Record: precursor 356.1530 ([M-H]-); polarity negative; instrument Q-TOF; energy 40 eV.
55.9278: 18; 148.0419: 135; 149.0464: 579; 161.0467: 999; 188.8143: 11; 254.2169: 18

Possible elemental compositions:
C18H20FN5O2 (+0.5 ppm), C15H21F2N5O3 (-2.7 ppm), C13H29ClN3O4P (+5.2 ppm), C15H24ClN5O3 (+9.8 ppm); 51 CHNOPSFCl formulas within 10 ppm
Composition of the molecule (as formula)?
C18H20FN5O2
Main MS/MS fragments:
161.0467 C7H5N4O-; 149.0464 C6H5N4O-
What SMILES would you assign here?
n1cnc(NCC(c2cccc(F)c2)N2CCOCC2)c2c(C)noc12
